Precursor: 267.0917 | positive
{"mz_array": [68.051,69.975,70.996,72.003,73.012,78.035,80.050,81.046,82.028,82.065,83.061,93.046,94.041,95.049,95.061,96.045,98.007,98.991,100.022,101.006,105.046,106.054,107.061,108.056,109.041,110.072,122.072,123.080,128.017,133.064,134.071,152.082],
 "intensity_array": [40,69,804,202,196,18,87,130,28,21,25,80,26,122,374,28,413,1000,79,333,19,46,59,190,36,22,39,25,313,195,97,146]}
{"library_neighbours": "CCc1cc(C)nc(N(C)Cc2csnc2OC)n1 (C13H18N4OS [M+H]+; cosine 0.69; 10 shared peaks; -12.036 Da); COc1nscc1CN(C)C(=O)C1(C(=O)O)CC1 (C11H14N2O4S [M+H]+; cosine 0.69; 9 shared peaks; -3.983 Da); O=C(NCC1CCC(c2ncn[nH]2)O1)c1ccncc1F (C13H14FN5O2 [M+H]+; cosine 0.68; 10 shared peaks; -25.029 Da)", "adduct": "[M+H]+", "neutral_mass": "266.0837", "formula": "C11H14N4O2S", "precursor_ion": "C11H15N4O2S+", "smiles": "COc1nscc1CN(C)c1nccc(CO)n1", "instrument": "Bruker timsTOF Pro 2", "collision_energy": "60 eV", "ccs": "156.4"}
